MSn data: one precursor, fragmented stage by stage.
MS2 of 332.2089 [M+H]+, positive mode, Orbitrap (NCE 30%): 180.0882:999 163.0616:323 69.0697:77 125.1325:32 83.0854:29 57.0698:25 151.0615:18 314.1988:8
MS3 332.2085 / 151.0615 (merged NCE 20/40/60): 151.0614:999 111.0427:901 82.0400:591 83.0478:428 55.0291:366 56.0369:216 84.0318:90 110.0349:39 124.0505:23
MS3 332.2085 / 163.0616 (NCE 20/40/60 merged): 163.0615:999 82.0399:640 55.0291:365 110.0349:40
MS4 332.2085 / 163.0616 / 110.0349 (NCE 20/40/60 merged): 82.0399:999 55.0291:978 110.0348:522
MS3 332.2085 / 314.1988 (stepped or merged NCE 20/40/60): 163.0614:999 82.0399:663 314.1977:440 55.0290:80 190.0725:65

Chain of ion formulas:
C17H26N5O2+, minus C11H19NO gives C6H7N4O+
C17H26N5O2+, minus C10H19NO gives C7H7N4O+, minus C3H3N gives C4H4N3O+
C17H26N5O2+, minus H2O gives C17H24N5O+
FORMULA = C17H25N5O2
SMILES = c1(CCNC(=O)C2CCC(C(C)C)CC2)nnc2c(=O)[nH]ccn12
